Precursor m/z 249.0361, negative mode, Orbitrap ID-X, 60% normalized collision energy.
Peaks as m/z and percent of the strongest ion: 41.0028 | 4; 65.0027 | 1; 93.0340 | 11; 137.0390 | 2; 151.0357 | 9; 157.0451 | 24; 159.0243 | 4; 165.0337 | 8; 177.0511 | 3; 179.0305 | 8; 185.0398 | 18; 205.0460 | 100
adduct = [M-H]-
formula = C13H8F2O3
smiles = O=C(O)c1cc(-c2ccc(F)cc2F)ccc1O
name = diflunisal
